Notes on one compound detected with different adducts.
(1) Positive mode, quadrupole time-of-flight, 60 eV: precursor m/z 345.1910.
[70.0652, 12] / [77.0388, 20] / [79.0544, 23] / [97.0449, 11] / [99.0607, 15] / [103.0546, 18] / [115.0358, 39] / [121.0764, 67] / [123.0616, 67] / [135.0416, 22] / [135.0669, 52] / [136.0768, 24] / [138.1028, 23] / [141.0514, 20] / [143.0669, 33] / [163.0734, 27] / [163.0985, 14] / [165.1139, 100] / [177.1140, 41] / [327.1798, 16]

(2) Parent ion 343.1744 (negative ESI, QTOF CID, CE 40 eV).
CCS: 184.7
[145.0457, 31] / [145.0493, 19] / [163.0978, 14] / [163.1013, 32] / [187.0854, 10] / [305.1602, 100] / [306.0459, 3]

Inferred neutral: 344.1837 from 345.1910 as [M+H]+, 344.1817 from 343.1744 as [M-H]-
formula: C16H23F3N4O
fragments: from the [M-H]- precursor, 305.1602 C13H20F3N4O-; 163.0978 C8H11N4-
smiles: OC1(CNc2cc(N3CCCC3)ncn2)CCCC(C(F)(F)F)C1
